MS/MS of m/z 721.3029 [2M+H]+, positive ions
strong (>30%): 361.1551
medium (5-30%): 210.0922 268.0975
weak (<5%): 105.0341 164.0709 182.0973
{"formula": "C22H20N2O3", "precursor_ion": "C44H41N4O6+", "groups": "amide; imide; benzene ring", "smiles": "O=C(Nc1ccccc1)c1ccc(CN2C(=O)C3CC=CCC3C2=O)cc1", "instrument": "Bruker timsTOF Pro 2", "collision_energy": "20/40/60 eV combined", "ccs": "263.3"}
